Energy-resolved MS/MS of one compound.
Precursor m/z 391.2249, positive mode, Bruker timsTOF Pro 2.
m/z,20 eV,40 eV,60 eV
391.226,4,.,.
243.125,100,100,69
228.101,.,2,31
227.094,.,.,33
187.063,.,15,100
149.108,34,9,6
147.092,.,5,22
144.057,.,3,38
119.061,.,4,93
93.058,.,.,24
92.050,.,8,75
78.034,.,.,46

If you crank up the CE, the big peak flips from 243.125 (C13H15N4O+) to 187.063 (C9H7N4O+).
Q: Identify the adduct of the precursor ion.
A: [M+H]+
Q: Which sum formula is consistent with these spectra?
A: C22H26N6O
Q: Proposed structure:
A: CC(C)(C)c1cc(NC(=O)N(Cc2ccncc2)C2CC2)n(-c2ccccn2)n1
